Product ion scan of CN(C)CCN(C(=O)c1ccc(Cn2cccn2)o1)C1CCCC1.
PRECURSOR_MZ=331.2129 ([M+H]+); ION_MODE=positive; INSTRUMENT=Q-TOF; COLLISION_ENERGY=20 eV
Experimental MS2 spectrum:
major [>30%]: 286.156. moderate [5-30%]: 331.213; 263.176; 218.093; 150.056.
